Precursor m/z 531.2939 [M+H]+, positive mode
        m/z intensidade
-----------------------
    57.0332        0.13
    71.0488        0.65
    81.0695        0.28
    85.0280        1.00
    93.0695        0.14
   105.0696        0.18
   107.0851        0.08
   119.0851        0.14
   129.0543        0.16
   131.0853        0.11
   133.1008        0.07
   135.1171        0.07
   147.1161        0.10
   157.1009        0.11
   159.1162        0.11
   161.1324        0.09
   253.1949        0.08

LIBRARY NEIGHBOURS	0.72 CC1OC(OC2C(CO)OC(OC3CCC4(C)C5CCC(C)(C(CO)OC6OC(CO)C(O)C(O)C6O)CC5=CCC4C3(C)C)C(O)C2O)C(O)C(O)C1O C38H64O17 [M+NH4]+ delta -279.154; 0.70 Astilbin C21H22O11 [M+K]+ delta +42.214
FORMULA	C30H42O8
RDBE	10
CLASS	Steroids and steroid derivatives / Steroid lactones
NP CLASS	Terpenoids > Steroids > Bufadienolides
SMILES	CC1OC(OC2C=C3CCC4C(CCC5(C)C(c6ccc(=O)oc6)CCC45O)C3(C)CC2)C(O)C(O)C1O
NAME	proscillaridin
MAIN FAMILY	Hyacinthaceae
INSTRUMENT	Orbitrap ID-X
COLLISION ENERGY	45% (normalized)
